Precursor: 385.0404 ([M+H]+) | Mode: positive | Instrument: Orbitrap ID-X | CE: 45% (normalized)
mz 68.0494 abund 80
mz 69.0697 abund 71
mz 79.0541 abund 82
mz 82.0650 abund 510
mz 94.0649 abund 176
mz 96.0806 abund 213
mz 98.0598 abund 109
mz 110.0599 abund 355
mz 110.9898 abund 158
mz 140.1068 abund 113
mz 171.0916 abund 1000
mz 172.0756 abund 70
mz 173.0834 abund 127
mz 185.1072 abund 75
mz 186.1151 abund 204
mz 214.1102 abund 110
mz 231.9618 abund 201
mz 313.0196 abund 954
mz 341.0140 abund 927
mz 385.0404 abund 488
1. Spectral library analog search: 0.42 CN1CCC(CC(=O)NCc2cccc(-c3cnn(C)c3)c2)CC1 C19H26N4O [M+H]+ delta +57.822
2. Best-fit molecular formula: C15H17IN2O2
3. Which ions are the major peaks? 341.0140 C13H14IN2O+, 313.0196 C12H14IN2+, 171.0916 C11H11N2+
4. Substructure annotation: lactam; benzene ring; morpholine
5. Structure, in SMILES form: O=C1C(N2CCOCC2)=CCCN1c1ccc(I)cc1
